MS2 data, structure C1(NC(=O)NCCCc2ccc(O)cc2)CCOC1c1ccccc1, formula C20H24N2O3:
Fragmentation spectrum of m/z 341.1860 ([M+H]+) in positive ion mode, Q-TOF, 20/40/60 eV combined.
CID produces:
164.108:100[C10H14NO+] 341.186:51[C20H25N2O3+] 91.055:34[C7H7+] 129.071:34[C10H9+] 146.097:30[C10H12N+] 134.097:27[C9H12N+] 117.071:18[C9H9+] 128.063:14[C10H8+] 147.081:14[C10H11O+] 115.055:11[C9H7+]
